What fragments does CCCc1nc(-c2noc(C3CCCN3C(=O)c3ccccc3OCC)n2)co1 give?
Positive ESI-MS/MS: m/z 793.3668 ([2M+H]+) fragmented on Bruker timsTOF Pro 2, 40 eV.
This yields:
93.0688 : 0.049 "C7H9+"; 121.0654 : 0.108 "C8H9O+"; 149.0605 : 0.829 "C9H9O2+"; 218.1184 : 0.037 "C13H16NO2+"; 397.1866 : 1.000 "C21H25N4O4+"
Ion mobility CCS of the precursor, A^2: 272.5
